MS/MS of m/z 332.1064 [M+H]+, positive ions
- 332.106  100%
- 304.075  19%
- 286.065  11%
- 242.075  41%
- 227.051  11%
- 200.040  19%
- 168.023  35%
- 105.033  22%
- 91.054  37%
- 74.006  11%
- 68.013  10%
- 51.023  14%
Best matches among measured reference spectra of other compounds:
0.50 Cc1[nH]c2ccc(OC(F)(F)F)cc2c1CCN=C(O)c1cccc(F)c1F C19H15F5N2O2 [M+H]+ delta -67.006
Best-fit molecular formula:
C16H17N3O3S
What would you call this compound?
ethyl 2-(methylsulfanyl)-4-[(2-oxo-2-phenylethyl)amino]-5-pyrimidinecarboxylate
Connectivity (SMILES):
CCOC(=O)c1cnc(SC)nc1NCC(=O)c1ccccc1
MS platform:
Orbitrap ID-X, MSn scans merged into one pseudo-MS2
CE:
NCE 20/40/45/60 merged
